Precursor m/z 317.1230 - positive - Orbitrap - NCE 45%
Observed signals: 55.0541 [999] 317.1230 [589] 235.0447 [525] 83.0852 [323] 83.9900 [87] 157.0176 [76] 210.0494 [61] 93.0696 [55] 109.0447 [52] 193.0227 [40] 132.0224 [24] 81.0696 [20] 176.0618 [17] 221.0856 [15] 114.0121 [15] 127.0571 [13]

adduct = [M+H]+
precursor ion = C16H18FN4S+
fragments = 235.0447 C10H8FN4S+, 83.0852 C6H11+, 55.0541 C4H7+
diagnostic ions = 109.0447 = fluorobenzyl
formula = C16H17FN4S
rdbe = 10
smiles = C(c1ccc(F)cc1)c1nnc2sc(C3CCCCC3)nn12
